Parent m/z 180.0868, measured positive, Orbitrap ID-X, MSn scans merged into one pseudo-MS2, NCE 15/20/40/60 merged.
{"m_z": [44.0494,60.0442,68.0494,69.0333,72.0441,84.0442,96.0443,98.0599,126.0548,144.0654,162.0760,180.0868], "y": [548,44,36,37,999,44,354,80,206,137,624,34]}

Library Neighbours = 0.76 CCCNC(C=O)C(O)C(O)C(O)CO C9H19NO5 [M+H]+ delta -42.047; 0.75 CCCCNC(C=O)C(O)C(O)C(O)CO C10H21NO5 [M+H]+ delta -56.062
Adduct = [M+H]+
Formula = C6H13NO5
Neutral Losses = H2O (water) to 162.0760
Class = Organooxygen compounds / Carbohydrates and carbohydrate conjugates
Smiles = NC1C(O)OC(CO)C(O)C1O
Name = D-Galactosamine
